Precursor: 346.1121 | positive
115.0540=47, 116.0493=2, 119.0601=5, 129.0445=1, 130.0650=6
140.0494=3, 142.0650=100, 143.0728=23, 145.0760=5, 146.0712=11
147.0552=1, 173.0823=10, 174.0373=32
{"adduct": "[M+H]+", "candidate_formulas": "C19H15N5S (0.0 ppm), C15H18ClF2N3O2 (-2.1 ppm), C14H19NO9 (-3.4 ppm), C10H15F4N5O4 (-3.5 ppm); 38 CHNOPSFCl formulas within 5 ppm", "formula": "C19H15N5S", "precursor_ion": "C19H16N5S+", "smiles": "Cn1c2ccccc2n2c(SCc3cnc4ccccc4c3)nnc12", "instrument": "Orbitrap ID-X", "collision_energy": "NCE 60"}
